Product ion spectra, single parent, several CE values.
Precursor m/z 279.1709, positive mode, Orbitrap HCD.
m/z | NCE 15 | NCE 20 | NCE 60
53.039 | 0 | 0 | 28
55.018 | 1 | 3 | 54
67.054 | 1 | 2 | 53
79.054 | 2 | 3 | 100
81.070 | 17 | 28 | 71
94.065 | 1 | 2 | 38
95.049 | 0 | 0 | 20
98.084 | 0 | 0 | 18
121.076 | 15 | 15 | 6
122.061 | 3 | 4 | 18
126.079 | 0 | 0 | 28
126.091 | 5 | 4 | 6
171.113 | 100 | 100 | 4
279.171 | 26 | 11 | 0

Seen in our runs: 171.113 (C8H15N2O2+) tops the low-energy scan, 79.054 (C6H7+) tops the high-energy scan.
Precursor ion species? [M+H]+
Which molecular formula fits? C15H22N2O3
What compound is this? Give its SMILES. COCC1(c2noc(C3CC3C3CC3)n2)CCOCC1
